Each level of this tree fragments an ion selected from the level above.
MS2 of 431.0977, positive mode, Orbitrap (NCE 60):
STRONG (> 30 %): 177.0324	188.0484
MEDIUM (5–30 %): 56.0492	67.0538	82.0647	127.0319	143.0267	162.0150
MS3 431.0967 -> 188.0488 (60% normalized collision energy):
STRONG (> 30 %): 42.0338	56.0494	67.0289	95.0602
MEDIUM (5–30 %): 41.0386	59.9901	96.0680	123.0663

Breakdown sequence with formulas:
C15H23N6O3S3+ -(C9H13N3OS2)-> C6H10N3O2S+
Q: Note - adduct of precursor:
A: [M+H]+
Q: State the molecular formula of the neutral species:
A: C15H22N6O3S3
Q: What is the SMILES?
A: CCSc1nnc(NC(=O)C2CCN(S(=O)(=O)c3cn(CC)cn3)CC2)s1
Q: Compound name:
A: 1-[(1-ETHYL-1H-IMIDAZOL-4-YL)SULFONYL]-N-[5-(ETHYLSULFANYL)-1,3,4-THIADIAZOL-2-YL]PIPERIDINE-4-CARBOXAMIDE
